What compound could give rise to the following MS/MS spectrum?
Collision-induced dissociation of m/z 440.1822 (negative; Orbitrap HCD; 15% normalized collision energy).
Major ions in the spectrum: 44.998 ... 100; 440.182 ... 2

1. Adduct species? [M+HCOO]-
2. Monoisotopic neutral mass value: 395.1845
3. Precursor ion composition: C23H26N3O6-
4. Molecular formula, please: C22H25N3O4
5. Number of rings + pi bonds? 12
6. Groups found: amide; urea; benzene ring; piperidine
7. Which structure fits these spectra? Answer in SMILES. O=C(NCc1ccc2c(c1)OCCO2)NC1CCN(C(=O)c2ccccc2)CC1
